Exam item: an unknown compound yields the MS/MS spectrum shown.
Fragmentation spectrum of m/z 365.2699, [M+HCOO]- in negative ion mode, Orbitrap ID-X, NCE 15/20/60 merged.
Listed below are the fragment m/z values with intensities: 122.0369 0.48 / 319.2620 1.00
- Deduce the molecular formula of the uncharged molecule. C21H36O2
- Please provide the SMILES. CCCCCCCCCCCCCCCc1cccc(O)c1O
- What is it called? 3-Pentadecylcatechol
- Reported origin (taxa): Gluta usitata
